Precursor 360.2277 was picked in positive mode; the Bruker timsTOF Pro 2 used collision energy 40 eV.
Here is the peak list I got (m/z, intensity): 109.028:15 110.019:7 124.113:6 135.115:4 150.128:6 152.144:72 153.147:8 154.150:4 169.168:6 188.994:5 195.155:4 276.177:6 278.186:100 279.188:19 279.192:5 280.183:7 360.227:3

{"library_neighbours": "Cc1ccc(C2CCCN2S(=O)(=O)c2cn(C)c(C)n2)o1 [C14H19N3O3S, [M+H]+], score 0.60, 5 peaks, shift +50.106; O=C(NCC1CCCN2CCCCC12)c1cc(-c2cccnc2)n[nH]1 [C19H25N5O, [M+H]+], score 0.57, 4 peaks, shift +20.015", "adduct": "[M+H]+", "neutral_mass": "359.2209", "formula": "C20H29N3O3", "smiles": "CC1CC1C(=O)N1CCC2(CCCC2CNC(=O)Cc2ccon2)CC1"}
